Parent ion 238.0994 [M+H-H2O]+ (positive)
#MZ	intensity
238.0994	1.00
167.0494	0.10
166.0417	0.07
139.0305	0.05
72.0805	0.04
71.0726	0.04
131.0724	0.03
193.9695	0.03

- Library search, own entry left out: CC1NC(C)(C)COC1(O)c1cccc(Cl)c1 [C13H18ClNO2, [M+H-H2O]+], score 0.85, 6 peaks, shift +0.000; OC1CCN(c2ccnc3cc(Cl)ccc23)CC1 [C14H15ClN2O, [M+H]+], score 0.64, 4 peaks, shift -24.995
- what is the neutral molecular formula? C13H18ClNO2
- What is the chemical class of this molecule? Organic oxygen compounds > Organooxygen compounds > Carbonyl compounds
- SMILES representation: CC(NC(C)(C)CO)C(=O)c1cccc(Cl)c1
- Name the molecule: hydroxybupropion
- Which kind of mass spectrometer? Orbitrap ID-X
- Collision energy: NCE 20%
